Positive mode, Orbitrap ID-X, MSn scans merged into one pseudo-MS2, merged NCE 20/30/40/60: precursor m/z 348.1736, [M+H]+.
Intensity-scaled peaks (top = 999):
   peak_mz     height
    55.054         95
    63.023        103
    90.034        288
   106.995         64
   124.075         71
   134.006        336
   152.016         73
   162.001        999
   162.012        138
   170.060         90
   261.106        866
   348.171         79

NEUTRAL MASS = 347.1667
PRECURSOR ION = C18H26N3O2S+
FRAGMENTS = 261.106 C14H17N2OS+, 162.012 C7H4N3S+, 162.001 C8H4NOS+, 134.006 C7H4NS+, 90.034 C6H4N+
FORMULA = C18H25N3O2S
GROUPS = amide, aniline nitrogen, benzene ring
SMILES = CC(C)C(=O)NC(=S)Nc1ccc(C(=O)N2CCCCCC2)cc1
